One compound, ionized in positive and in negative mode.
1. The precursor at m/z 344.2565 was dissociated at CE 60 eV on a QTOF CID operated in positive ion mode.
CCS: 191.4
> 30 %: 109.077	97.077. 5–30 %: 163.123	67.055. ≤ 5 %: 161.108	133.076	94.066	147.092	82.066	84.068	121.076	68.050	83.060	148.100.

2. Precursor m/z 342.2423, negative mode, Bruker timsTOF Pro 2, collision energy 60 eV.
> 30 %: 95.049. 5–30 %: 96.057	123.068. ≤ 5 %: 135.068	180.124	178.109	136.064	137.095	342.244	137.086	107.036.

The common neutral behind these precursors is 343.2492 from 344.2565 as [M+H]+; 343.2496 from 342.2423 as [M-H]-.
- Formula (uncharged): C18H29N7
- Fragment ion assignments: from the [M+H]+ precursor, 163.123 C10H15N2+; 161.108 C10H13N2+; 109.077 C6H9N2+; 97.077 C5H9N2+; 67.055 C5H7+
- Translate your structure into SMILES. Cc1nc(CN2CCN(Cc3cn(C)nc3C3CCCC3)CC2)n[nH]1
